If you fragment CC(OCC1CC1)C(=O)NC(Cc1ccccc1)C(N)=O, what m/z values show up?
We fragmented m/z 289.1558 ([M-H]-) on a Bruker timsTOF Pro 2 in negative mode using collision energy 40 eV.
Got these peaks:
over 30%: 70.031 [C3H4NO-] 142.088 [C7H12NO2-]. 5 to 30%: 81.022 [C4H3NO-] 88.040 [C3H6NO2-] 116.053 [C8H6N-] 146.060 [C9H8NO-] 146.067.
